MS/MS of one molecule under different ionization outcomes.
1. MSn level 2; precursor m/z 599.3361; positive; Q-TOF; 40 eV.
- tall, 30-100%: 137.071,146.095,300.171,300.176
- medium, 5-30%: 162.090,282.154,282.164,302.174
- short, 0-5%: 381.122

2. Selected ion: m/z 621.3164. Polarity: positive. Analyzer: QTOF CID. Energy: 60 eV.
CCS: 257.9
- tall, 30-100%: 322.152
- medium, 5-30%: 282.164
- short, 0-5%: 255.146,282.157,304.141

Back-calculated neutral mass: 299.1644 from 599.3361 as [2M+H]+, 299.1636 from 621.3164 as [2M+Na]+.
{"formula": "C17H21N3O2", "fragments": "from the [2M+Na]+ precursor, 322.152 C17H21N3NaO2+", "smiles": "CCCn1cc(C(=O)N2CCc3ccccc3C2CO)cn1"}
